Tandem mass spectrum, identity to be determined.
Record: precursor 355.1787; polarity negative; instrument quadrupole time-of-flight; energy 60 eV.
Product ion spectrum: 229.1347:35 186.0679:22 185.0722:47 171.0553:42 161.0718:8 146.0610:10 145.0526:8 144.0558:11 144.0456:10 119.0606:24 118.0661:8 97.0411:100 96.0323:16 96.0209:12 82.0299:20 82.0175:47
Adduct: [M-H]-
Precursor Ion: C19H23N4O3-
Fragments: 229.1347 C14H17N2O-, 185.0722 C11H9N2O-, 171.0553 C10H7N2O-, 97.0411 C4H5N2O-, 82.0175 C3H2N2O-
Formula: C19H24N4O3
Rdbe: 10
Groups: amide; lactam; aniline nitrogen; benzene ring
Smiles: CCCCC(Nc1ccc2c(c1)NC(=O)CC2)C(=O)Nc1cc(C)on1
